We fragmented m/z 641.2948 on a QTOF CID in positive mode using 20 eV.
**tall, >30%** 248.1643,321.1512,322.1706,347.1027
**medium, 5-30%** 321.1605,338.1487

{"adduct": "[2M+H]+", "formula": "C16H18F2N4O", "precursor_ion": "C32H37F4N8O2+"}
